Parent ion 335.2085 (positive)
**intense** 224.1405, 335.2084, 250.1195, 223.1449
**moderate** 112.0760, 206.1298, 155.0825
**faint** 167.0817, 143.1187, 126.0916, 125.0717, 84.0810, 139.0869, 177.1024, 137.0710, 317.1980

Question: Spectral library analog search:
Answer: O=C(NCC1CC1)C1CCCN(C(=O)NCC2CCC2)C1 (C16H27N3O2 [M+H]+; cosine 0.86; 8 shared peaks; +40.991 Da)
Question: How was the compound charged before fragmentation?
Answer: [M+H]+
Question: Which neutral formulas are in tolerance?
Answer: C17H26N4O3 (+2.2 ppm), C15H23FN8 (-5.2 ppm), C17H29ClF2N2 (+7.5 ppm), C15H25F3N4O (+9.5 ppm); 20 CHNOPSFCl formulas within 10 ppm
Question: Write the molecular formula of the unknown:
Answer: C17H26N4O3
Question: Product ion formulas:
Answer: 250.1195 C12H16N3O3+, 224.1405 C11H18N3O2+, 223.1449 C12H19N2O2+
Question: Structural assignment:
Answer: Cc1cc(CNC(=O)C2CCCN(C(=O)NC3CCCC3)C2)no1
Question: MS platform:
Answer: Bruker timsTOF Pro 2
Question: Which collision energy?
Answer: 20 eV
Question: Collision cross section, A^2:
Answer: 182.8
